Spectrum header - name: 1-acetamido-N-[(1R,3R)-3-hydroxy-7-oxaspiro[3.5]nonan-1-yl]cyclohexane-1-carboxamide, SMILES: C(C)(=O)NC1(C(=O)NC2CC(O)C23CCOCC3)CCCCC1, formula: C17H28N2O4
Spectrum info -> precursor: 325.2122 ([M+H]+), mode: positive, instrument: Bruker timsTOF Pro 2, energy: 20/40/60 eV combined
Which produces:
79.054   2 / 81.070   6
98.097   100 / 140.107   52
158.118   26 / 168.102   25
325.212   5
